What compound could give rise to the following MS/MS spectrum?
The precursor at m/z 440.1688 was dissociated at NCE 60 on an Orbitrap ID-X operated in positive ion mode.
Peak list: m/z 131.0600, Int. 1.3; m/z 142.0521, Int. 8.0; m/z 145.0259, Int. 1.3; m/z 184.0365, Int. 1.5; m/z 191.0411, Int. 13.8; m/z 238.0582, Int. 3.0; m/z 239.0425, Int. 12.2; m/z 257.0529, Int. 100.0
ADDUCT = [M+H]+
FORMULA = C23H20F3N5O
SMILES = N#Cc1ccc(N2CCCN(C(=O)c3ccn(-c4cccc(C(F)(F)F)c4)n3)CC2)cc1
